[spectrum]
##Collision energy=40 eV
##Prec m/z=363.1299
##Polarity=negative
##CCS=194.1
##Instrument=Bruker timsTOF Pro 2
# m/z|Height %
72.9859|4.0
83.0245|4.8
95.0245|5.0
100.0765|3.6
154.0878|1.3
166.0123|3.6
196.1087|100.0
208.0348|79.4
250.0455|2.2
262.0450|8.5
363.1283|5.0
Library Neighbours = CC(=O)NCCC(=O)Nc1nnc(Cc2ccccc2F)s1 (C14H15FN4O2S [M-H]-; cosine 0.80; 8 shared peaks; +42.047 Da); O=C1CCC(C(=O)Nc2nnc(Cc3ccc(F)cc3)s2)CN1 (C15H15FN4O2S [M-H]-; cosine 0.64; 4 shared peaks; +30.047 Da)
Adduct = [M-H]-
Neutral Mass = 364.1369
Formula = C17H21FN4O2S
Rdbe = 9
Groups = amide, benzene ring, aryl fluoride
Smiles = CC(C)(C)C(=O)NCCC(=O)Nc1nnc(Cc2cccc(F)c2)s1
